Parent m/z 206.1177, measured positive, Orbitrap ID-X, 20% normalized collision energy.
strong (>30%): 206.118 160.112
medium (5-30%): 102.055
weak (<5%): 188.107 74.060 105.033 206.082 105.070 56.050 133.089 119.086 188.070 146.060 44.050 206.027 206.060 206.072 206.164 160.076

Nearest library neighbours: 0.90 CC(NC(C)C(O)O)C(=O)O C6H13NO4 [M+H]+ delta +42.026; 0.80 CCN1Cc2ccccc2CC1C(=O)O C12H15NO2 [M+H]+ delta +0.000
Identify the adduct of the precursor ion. [M+H]+
Candidate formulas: C12H15NO2 (+0.7 ppm), C5H15N7S (-2.6 ppm), C9H16FNO3 (-4.9 ppm); 4 CHNOPSFCl formulas within 5 ppm
Formula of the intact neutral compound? C12H15NO2
Main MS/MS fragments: 188.107 C12H14NO+, 160.112 C11H14N+, 102.055 C4H8NO2+, 74.060 C3H8NO+
What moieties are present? carboxylic acid; tertiary amine; benzene ring
Tentative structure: CC(C(=O)O)N1CCc2ccccc2C1
